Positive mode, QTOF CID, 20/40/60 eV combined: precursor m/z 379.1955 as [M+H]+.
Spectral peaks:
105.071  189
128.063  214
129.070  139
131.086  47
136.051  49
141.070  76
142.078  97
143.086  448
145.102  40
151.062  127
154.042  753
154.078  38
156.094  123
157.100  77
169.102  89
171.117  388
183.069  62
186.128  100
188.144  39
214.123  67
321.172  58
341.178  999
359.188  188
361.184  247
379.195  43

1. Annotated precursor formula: C19H25F2N4O2+
2. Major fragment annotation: 361.184 C19H23F2N4O+; 359.188 C19H24FN4O2+; 171.117 C13H15+; 157.100 C12H13+; 154.042 C6H5FN3O+; 151.062 C6H7N4O+; 143.086 C11H11+; 129.070 C10H9+
3. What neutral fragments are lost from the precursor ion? H2O (water) to 361.184; FH (hydrogen fluoride) to 359.188
4. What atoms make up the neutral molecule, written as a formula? C19H24F2N4O2
5. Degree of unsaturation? 9
6. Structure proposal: Cc1cccc(CC2(O)CCN(C(=O)Nc3cnn(C)c3C(F)F)CC2)c1
7. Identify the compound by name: N-[5-(difluoromethyl)-1-methyl-1H-pyrazol-4-yl]-4-hydroxy-4-[(3-methylphenyl)methyl]piperidine-1-carboxamide
